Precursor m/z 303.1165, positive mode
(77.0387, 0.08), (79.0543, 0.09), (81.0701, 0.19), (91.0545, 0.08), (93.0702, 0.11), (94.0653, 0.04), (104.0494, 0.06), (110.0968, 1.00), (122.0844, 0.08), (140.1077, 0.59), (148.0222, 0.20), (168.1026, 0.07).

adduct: [M+H]+
formula: C16H18N2O2S
groups: carboxylic acid, tertiary amine, benzene ring, pyrrolidine, thiazole
smiles: O=C(O)C1C2CCCC2CN1Cc1nc2ccccc2s1
instrument: Bruker timsTOF Pro 2
collision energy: 60 eV
ccs: 167.0
